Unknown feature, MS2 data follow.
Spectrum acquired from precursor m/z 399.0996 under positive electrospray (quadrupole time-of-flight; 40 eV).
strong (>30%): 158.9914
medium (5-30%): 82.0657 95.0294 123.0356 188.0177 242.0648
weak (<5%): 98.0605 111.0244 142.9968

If [M+H]+ is correct, the neutral compound is 399.0996 - 1.0073 = 398.0923 Da.
Neutral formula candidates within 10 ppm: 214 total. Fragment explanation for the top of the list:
C15H18F4N2O4S 0.0 ppm, 100%
C21H19FN2OS2 +0.1 ppm, 100%
C14H21Cl2FN4O4 -0.2 ppm, 100%
C17H16F2N2O7 -0.6 ppm, 100%
C18H17F3N2O3S +2.8 ppm, 100%
In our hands C18H17F3N2O3S and C17H16F2N2O7 covered the product ions equally; we went with C18H17F3N2O3S (+2.8 ppm, RDBE 10).
With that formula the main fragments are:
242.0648 C11H13FNO2S+, loss of C7H5F2NO
188.0177 C7H7FNO2S+, loss of C11H11F2NO
158.9914 C6H4FO2S+, loss of C12H14F2N2O
98.0605 C5H8NO+, loss of C13H10F3NO2S
95.0294 C6H4F+, loss of C12H14F2N2O3S
82.0657 C5H8N+, loss of C13H10F3NO3S
For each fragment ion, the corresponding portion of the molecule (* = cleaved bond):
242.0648 *C1CCN(S(=O)(=O)c2ccccc2F)CC1
158.9914 *S(=O)(=O)c1ccccc1F
95.0294 *c1ccccc1F
82.0657 *C1CCN(*)CC1
Record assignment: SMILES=O=C(Nc1cccc(F)c1F)C1CCN(S(=O)(=O)c2ccccc2F)CC1; formula=C18H17F3N2O3S
